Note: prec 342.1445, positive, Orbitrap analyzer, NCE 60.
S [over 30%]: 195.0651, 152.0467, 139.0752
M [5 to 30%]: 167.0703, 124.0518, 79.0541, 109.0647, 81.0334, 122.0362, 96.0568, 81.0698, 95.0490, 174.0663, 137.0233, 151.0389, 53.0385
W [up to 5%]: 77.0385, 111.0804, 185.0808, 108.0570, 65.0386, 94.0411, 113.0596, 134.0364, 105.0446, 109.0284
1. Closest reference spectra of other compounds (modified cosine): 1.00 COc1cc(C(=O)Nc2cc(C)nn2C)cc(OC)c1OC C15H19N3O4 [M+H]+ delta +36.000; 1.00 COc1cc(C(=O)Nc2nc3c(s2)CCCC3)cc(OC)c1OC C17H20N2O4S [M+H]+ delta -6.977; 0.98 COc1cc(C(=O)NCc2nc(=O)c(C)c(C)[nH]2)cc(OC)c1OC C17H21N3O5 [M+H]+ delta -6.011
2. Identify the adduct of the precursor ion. [M+H]+
3. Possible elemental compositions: C18H19N3O4 (-1.0 ppm), C14H23F3NO3P (+1.3 ppm), C10H21ClFN7O3 (-1.8 ppm), C12H20N7O3P (+2.1 ppm), C11H16FN9O3 (+3.5 ppm); 28 CHNOPSFCl formulas within 5 ppm
4. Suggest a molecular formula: C18H19N3O4
5. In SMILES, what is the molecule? c1cccc2nc(NC(=O)c3cc(OC)c(OC)c(OC)c3)n(C)c12
